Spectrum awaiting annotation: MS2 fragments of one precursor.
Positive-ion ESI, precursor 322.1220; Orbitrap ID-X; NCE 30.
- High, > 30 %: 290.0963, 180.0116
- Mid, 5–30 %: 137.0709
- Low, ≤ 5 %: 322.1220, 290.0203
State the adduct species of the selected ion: [M+H]+
Theoretical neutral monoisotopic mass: 321.1147
Parent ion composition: C15H20N3O3S+
Exercise: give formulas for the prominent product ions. 290.0963 C14H16N3O2S+, 180.0116 C8H6NO2S+, 137.0709 C7H9N2O+
Any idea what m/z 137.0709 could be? C7H9N2O+
Neutral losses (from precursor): CH4O (methanol) to 290.0963
Proposed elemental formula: C15H19N3O3S
Ring/double-bond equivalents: 8
Identify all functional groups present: ester; amide; methoxy; thiophene; pyrazole
Structure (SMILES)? COC(=O)c1c(NC(=O)c2c(C)nn(C)c2C)sc(C)c1C
